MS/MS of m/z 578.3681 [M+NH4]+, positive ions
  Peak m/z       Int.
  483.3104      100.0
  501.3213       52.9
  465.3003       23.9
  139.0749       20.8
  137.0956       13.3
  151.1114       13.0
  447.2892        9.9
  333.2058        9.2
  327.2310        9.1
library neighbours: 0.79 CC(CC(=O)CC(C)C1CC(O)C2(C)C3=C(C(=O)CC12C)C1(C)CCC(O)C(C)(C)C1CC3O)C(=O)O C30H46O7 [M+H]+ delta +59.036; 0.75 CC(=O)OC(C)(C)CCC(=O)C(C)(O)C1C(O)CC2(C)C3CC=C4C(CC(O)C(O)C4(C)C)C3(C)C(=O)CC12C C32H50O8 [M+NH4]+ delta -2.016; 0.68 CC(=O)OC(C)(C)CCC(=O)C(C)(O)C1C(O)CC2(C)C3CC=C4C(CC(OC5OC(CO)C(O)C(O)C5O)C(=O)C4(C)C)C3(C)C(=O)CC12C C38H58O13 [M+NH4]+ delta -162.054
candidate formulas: C18H42F6N10O3 (-0.5 ppm), C26H46F6N4S (-0.8 ppm), C32H48O8 (-1.1 ppm), C26H44N10O2S (-4.8 ppm), C26H50ClN6O3P (-5.0 ppm); 105 CHNOPSFCl formulas within 5 ppm
formula: C32H48O8
precursor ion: C32H52NO8+
class: Steroids and steroid derivatives
smiles: CC(=O)OC(C)(C)C=CC(=O)C(C)(O)C1C(O)CC2(C)C3CC=C4C(CC(O)C(O)C4(C)C)C3(C)C(=O)CC12C
name: CUCURBITACIN Q1
main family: Elaeocarpaceae
instrument: Orbitrap ID-X
collision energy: NCE 20
